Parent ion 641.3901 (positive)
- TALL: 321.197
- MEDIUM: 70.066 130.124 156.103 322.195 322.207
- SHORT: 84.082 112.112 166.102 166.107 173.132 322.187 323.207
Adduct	[2M+H]+
Neutral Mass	320.1900
Formula	C18H25FN2O2
Fragments	321.197 C18H26FN2O2+; 130.124 C7H16NO+; 70.066 C4H8N+
Smiles	CC1(CO)CCN(C(=O)NCC2(c3ccccc3F)CC2)CC1
Instrument	Bruker timsTOF Pro 2
Collision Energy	stepped 20/40/60 eV
Ccs	253.5
